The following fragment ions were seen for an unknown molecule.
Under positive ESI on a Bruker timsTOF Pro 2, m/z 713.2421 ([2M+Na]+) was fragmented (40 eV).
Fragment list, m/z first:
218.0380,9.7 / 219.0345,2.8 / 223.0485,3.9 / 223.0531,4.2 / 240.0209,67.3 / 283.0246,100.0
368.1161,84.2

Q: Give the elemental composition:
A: C16H19N5O2S
Q: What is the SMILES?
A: O=C(CSc1nncn1-c1ccccc1)NC(=O)NC1CCCC1
